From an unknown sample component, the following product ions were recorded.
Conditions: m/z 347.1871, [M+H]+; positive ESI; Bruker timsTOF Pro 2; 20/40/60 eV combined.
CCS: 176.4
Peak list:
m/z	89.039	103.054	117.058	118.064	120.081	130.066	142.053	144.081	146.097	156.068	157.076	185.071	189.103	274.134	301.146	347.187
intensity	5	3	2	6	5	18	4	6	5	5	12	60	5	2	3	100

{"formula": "C21H22N4O", "groups": "amide; benzene ring; pyridine; pyrrolidine; pyrazole", "name": "4-methyl-3-{1-[3-methyl-4-(1H-pyrazol-1-yl)benzoyl]pyrrolidin-3-yl}pyridine", "smiles": "c1nccc(C)c1C1CCN(C(=O)c2ccc(-n3cccn3)c(C)c2)C1"}
